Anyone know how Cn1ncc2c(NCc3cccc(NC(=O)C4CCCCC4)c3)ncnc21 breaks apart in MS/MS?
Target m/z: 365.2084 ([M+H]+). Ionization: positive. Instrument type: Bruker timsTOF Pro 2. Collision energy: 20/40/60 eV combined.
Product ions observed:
81.0714 52 C6H9+
91.0554 62 C7H7+
105.0710 37
106.0664 92 C7H8N+
108.0821 53 C7H10N+
109.0676 32 C7H9O+
129.0711 41
134.0611 34 C8H8NO+
188.1444 54 C13H18N+
190.0987 85
216.1392 336 C14H18NO+
365.2106 999 C20H25N6O+
Collision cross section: 193.7
